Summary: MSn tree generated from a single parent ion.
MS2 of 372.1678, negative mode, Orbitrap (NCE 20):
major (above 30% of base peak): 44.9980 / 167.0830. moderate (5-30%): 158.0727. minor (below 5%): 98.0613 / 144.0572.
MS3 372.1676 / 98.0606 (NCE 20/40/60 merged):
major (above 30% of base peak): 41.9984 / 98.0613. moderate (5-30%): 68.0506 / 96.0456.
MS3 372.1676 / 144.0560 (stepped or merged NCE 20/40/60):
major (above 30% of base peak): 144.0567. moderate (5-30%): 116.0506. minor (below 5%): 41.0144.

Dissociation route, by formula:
C18H22N5O4-, minus C13H14N4O3 gives C5H8NO-
C18H22N5O4-, minus C10H16N2O4 gives C8H6N3-
Q: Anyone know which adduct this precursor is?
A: [M+HCOO]-
Q: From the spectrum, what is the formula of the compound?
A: C17H21N5O2
Q: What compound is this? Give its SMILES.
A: CNC(=O)C1CCCCN1C(=O)Cn1cnc(-c2ccccc2)n1
